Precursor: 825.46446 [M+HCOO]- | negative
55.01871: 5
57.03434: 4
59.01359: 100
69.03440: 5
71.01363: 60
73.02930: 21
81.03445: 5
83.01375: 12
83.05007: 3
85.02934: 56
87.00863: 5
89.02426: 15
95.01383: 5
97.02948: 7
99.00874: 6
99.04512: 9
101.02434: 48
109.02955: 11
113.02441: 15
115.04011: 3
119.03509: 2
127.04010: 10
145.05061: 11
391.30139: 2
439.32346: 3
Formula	C42H68O13
Precursor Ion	C43H69O15-
Np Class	Terpenoids; Triterpenoids
Smiles	CC1OC(OC2CCC3(C)C(CCC4(C)C3C=CC3=C5CC(C)(C)CCC5(CO)C(O)CC34C)C2(C)CO)C(O)C(OC2OC(CO)C(O)C(O)C2O)C1O
Name	saikosaponin B
Instrument	Orbitrap ID-X
Collision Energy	NCE 60%
